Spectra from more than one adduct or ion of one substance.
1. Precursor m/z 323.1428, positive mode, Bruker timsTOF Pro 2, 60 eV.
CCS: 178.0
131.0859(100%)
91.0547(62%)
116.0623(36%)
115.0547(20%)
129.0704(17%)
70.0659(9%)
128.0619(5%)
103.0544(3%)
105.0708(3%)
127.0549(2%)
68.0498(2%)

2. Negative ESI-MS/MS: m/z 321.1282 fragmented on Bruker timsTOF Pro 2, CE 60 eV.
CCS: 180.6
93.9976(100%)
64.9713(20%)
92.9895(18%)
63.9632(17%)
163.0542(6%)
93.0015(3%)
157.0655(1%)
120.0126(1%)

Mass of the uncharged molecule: 322.1355 from 323.1428 as [M+H]+; 322.1355 from 321.1282 as [M-H]-.
1. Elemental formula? C16H22N2O3S
2. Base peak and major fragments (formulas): from the [M-H]- precursor, 163.0542 C5H11N2O2S-, 93.9976 CH4NO2S-, 92.9895 CH3NO2S-, 64.9713 HO2S-, 63.9632 O2S-
3. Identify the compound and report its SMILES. CNS(=O)(=O)C1CCN(C(=O)Cc2ccc3c(c2)CCC3)C1
